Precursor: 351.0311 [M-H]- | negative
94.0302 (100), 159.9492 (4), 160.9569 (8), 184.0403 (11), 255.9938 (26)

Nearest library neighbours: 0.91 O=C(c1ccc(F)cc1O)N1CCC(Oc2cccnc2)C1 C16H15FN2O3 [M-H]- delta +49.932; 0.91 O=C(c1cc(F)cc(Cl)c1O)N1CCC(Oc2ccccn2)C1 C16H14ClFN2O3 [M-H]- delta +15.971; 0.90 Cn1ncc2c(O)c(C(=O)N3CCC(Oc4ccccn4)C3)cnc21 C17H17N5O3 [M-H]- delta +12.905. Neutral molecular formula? C16H14Cl2N2O3. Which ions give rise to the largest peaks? 255.9938 C11H8Cl2NO2-, 184.0403 C11H6NO2-, 94.0302 C5H4NO-. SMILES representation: c1ccncc1OC1CCN(C(=O)c2c(O)cc(Cl)cc2Cl)C1. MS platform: Bruker timsTOF Pro 2. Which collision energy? 40 eV. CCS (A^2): 176.9.
